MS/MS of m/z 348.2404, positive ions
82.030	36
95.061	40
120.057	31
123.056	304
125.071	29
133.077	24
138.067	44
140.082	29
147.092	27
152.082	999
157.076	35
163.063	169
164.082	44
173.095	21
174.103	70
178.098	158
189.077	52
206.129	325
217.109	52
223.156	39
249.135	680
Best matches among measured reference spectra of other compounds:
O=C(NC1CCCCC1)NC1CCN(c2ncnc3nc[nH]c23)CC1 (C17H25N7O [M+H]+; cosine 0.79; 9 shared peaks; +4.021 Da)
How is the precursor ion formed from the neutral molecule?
[M+H]+
Based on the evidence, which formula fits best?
C18H29N5O2
Which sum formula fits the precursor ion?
C18H30N5O2+
Determine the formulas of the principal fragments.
249.135 C12H17N4O2+, 206.129 C11H16N3O+, 178.098 C9H12N3O+, 152.082 C7H10N3O+, 123.056 C6H7N2O+
Structural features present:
methoxy; urea; piperidine; pyrimidine
2D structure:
c1(C)cc(N2CCC(NC(=O)NC3CCCCC3)CC2)nc(OC)n1
Identify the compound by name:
1-cyclohexyl-3-[1-(2-methoxy-6-methylpyrimidin-4-yl)piperidin-4-yl]urea
MS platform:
Bruker timsTOF Pro 2
Which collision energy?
60 eV
CCS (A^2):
195.7
